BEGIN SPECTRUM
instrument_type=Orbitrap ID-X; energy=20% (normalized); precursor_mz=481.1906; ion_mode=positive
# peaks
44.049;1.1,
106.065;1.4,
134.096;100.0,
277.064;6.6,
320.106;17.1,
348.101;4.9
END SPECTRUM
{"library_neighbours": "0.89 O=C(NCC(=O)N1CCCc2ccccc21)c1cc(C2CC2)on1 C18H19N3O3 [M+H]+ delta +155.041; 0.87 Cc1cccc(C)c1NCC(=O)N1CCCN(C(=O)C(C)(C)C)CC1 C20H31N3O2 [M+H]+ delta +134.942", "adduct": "[M+H]+", "formula": "C25H28N4O4S", "fragments": "348.101 C16H18N3O4S+; 320.106 C15H18N3O3S+; 277.064 C13H13N2O3S+; 134.096 C9H12N+", "name": "1-(4-CYANOBENZENESULFONYL)-N-[1-OXO-1-(1,2,3,4-TETRAHYDROQUINOLIN-1-YL)PROPAN-2-YL]PIPERIDINE-4-CARBOXAMIDE", "smiles": "CC(NC(=O)C1CCN(S(=O)(=O)c2ccc(C#N)cc2)CC1)C(=O)N1CCCc2ccccc21"}
